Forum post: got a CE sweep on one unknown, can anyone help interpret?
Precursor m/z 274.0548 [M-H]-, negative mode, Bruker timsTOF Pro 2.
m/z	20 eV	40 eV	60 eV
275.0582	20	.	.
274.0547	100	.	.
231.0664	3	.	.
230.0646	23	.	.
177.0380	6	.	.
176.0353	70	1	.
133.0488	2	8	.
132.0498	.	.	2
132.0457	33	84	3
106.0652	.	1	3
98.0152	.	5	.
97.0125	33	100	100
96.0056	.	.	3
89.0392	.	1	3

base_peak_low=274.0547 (C14H12NO3S-); base_peak_high=97.0125 (C5H5S-)
FRAGMENTS	230.0646 C13H12NOS-, 176.0353 C9H6NO3-, 132.0457 C8H6NO-, 97.0125 C5H5S-
FORMULA	C14H13NO3S
SMILES	Cc1ccc(C(=O)Nc2ccc(C(=O)O)c(C)c2)s1
NAME	2-methyl-4-(5-methylthiophene-2-amido)benzoic acid
